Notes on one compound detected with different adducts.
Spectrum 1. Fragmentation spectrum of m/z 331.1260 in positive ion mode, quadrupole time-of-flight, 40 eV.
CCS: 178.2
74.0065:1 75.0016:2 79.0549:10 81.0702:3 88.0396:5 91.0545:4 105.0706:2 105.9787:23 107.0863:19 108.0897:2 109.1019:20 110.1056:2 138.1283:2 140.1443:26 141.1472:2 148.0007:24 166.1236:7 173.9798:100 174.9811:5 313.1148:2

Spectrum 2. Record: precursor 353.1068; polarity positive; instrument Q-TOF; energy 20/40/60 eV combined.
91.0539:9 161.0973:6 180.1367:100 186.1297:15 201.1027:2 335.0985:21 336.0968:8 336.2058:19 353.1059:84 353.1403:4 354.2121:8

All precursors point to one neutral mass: 330.1187 from 331.1260 as [M+H]+, 330.1176 from 353.1068 as [M+Na]+.
1. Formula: C13H22N4O2S2
2. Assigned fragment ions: from the [M+H]+ precursor, 173.9798 C4H4N3OS2+; 148.0007 C3H6N3S2+; 140.1443 C9H18N+; 109.1019 C8H13+; 107.0863 C8H11+
3. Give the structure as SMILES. CSc1nsc(NC(=O)N(C)CC2(O)CCCCCC2)n1
